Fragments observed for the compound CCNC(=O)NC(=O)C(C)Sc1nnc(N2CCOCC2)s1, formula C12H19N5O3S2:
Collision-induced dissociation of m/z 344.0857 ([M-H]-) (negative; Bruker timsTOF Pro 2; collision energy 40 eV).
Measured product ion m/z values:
ms2:
  - [66.0090, 10.4]
  - [89.9482, 25.1]
  - [129.0133, 7.9, "C4H5N2OS-"]
  - [145.0453, 2.3, "C5H9N2OS-"]
  - [154.0082, 100.0, "C5H4N3OS-"]
  - [185.9795, 41.0, "C5H4N3OS2-"]
  - [185.9857, 9.0]
  - [230.0816, 2.6]
CCS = 181.6
